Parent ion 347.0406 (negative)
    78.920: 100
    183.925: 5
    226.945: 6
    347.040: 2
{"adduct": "[M-H]-", "neutral_mass": "348.0473", "formula": "C16H17BrN2O2", "diagnostic_ions": "78.920 = bromide", "smiles": "Cn1cc(NC(=O)C(C)(C)c2ccccc2)cc(Br)c1=O", "instrument": "Bruker timsTOF Pro 2", "collision_energy": "40 eV", "ccs": "178.5"}
